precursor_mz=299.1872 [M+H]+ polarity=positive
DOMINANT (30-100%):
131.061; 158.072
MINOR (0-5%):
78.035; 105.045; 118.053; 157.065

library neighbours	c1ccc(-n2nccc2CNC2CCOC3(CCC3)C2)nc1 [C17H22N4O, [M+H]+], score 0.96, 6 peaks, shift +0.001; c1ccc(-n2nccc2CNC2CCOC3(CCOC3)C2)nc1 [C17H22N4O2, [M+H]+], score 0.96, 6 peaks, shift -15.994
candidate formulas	C17H22N4O (+1.9 ppm), C14H23FN4O2 (-1.9 ppm), C13H27FO6 (+2.5 ppm), C12H22F4N4 (+6.3 ppm); 18 CHNOPSFCl formulas within 10 ppm
formula	C17H22N4O
smiles	c1ccc(-n2nccc2CNC2CCOC(C3CC3)C2)nc1
instrument	Bruker timsTOF Pro 2
collision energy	40 eV
ccs	171.4
